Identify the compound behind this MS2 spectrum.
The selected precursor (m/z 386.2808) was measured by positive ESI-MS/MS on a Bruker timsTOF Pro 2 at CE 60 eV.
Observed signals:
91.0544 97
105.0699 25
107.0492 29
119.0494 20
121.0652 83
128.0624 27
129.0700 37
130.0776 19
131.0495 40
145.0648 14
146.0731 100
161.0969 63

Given [M+H]+, one obtains M = 386.2808 - 1.0073 = 385.2735 Da.
Filtering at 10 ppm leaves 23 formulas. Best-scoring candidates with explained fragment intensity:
C23H35N3O2 +1.5 ppm, 100%
C18H36ClN7 +3.8 ppm, 85%
C16H32FN9O +5.6 ppm, 84%
We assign C23H35N3O2, which fits the MS/MS peaks best (+1.5 ppm; RDBE = 8).
Subformula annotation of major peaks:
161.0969 C11H13O+, loss of C12H23N3O
131.0495 C9H7O+, loss of C14H29N3O
129.0700 C10H9+, loss of C13H27N3O2
121.0652 C8H9O+, loss of C15H27N3O
91.0544 C7H7+, loss of C16H29N3O2; benzyl/tropylium
Here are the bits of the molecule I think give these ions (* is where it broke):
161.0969 *C(c1ccc(OC)cc1)C1CC1
129.0700 *c1ccc(C(*)C2CC2)cc1
121.0652 *C(*)c1ccc(OC)cc1
Answer: C23H35N3O2, COc1ccc(C(NC(=O)CN2CCN(C3CCC3)CC(C)C2)C2CC2)cc1
